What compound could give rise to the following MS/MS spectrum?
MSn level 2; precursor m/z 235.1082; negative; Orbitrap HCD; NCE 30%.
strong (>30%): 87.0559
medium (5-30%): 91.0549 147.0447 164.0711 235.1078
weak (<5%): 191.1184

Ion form [M-H]-; neutral M computed as 235.1082 + 1.0073 = 236.1155.
At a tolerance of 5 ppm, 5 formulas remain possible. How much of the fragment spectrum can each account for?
C7H17ClN6O +1.0 ppm, 69%
C6H17N6O2P +1.8 ppm, 88%
C12H16N2O3 -2.6 ppm, 100%
The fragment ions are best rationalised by C12H16N2O3 (delta -2.6 ppm, RDBE 6).
Which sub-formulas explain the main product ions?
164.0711 C9H10NO2-, loss of C3H5NO
147.0447 C9H7O2-, loss of C3H8N2O
91.0549 C7H7-, loss of C5H8N2O3
87.0559 C3H7N2O-, loss of C9H8O2
Explained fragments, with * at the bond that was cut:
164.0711 *NC(Cc1ccccc1)C(=O)O
147.0447 *C(Cc1ccccc1)C(=O)O
91.0549 *Cc1ccccc1
87.0559 *NC(=O)C(C)N
Which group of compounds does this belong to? Carboxylic acids and derivatives / Amino acids, peptides, and analogues
Identified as Ala-phe (C12H16N2O3); SMILES: CC(N)C(=O)NC(Cc1ccccc1)C(=O)O
The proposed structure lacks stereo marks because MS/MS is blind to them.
